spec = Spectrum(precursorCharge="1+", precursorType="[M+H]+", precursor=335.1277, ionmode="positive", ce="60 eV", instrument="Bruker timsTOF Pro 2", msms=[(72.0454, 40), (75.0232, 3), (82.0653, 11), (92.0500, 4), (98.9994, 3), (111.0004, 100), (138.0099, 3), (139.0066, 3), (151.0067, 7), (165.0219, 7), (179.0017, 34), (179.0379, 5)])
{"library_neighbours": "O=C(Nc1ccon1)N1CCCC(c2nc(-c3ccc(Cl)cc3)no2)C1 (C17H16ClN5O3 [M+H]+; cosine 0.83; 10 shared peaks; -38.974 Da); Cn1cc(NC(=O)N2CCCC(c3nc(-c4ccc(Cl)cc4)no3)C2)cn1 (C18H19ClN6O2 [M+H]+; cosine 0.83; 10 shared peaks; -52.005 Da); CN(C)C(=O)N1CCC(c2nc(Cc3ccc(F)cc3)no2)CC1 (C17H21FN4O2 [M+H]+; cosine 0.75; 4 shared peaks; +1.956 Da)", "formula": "C16H19ClN4O2", "smiles": "CN(C)C(=O)N1CCC(c2nc(-c3cccc(Cl)c3)no2)CC1", "name": "4-[3-(3-chlorophenyl)-1,2,4-oxadiazol-5-yl]-N,N-dimethylpiperidine-1-carboxamide"}
